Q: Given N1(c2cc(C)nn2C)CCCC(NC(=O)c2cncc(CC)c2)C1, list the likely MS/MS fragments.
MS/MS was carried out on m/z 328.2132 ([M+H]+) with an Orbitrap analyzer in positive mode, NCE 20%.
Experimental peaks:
<masses>328.2132 178.1340</masses>
<heights>999 110</heights>
